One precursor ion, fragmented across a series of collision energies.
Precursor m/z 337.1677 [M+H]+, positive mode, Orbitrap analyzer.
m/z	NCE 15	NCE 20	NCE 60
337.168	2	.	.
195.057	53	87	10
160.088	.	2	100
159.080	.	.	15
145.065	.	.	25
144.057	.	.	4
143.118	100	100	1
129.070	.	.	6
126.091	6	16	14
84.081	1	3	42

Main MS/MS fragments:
195.057 C11H12ClO+; 159.080 C11H11O+; 145.065 C10H9O+; 143.118 C7H15N2O+; 126.091 C7H12NO+; 84.081 C5H10N+
Which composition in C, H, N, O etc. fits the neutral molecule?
C18H25ClN2O2
Q: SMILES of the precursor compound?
Clc1c(OC)ccc2c1C(NC1CCN(C(C)=O)CC1)CCC2
